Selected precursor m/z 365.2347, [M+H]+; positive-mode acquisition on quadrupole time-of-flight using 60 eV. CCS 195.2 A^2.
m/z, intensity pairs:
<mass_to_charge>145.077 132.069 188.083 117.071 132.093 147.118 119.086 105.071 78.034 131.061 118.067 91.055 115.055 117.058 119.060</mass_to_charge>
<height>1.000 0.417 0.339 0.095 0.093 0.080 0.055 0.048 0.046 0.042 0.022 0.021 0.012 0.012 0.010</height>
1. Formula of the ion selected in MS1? C22H29N4O+
2. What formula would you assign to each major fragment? 188.083 C10H10N3O+, 145.077 C9H9N2+, 132.069 C8H8N2+
3. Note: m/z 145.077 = C9H9N2+
4. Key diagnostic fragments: 91.055 = benzyl/tropylium
5. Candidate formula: C22H28N4O
6. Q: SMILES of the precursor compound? CN(Cc1ccc(C(C)(C)C)cc1)C(=O)NCCc1cn2ccccc2n1
7. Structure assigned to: 1-[(4-tert-butylphenyl)methyl]-3-(2-{imidazo[1,2-a]pyridin-2-yl}ethyl)-1-methylurea
